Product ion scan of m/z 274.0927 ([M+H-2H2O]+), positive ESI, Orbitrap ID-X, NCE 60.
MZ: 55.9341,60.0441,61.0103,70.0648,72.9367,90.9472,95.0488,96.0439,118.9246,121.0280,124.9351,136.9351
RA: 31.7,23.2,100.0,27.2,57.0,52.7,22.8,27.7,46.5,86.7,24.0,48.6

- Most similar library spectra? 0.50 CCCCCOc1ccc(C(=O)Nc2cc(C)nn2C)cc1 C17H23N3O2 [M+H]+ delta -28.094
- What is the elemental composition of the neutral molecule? C11H19NO9
